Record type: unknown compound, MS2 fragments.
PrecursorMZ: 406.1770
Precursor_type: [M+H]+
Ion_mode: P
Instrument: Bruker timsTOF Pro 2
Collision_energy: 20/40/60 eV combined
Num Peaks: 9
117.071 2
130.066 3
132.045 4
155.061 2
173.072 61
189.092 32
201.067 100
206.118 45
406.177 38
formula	C23H23N3O4
smiles	C1(c2ccc3c(c2)OCCO3)CCCN1C(=O)CCc1nc2ccccc2c(=O)[nH]1
